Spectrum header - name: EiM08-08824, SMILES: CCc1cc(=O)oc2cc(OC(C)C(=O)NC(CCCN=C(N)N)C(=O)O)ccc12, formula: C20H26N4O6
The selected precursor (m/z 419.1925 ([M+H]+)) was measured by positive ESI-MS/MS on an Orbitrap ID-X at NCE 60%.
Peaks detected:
dominant (> 30 %)	70.0647 [C4H8N+] 217.0854 [C13H13O3+] 171.0886 191.0697 [C11H11O3+]
intermediate (5–30 %)	126.0909 [C7H12NO+] 100.0864 [C4H10N3+] 73.0630 [C2H7N3+] 189.0903 [C12H13O2+]
